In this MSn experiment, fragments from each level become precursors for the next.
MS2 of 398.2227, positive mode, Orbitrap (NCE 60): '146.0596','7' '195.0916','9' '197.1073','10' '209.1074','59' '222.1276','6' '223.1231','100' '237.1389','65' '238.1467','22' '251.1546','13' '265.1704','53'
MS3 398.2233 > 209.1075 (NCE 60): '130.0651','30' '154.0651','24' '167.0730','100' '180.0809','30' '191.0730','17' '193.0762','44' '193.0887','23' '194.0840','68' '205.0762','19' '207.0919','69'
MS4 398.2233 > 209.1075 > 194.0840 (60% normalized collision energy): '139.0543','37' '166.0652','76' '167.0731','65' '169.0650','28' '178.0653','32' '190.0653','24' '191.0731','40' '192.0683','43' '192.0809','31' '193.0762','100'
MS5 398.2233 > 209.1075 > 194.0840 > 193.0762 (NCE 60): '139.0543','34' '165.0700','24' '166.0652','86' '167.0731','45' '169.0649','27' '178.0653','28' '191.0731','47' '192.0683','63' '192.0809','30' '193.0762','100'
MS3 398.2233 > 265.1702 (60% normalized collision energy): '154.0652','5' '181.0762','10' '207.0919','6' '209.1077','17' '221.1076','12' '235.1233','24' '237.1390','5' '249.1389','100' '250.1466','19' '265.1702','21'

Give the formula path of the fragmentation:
C26H28N3O+ -(C12H15NO)-> C14H13N2+ -(CH3)-> C13H10N2+ -(H)-> C13H9N2+
C26H28N3O+ -(C8H7NO)-> C18H21N2+
- Anyone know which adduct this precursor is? [M+H]+
- Which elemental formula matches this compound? C26H27N3O
- What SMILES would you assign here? CC1(C)CCN(CCOc2ccc3[nH]ccc3c2)c2ccc(-c3cccnc3)cc21
- Identify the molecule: STAT5-IN-2
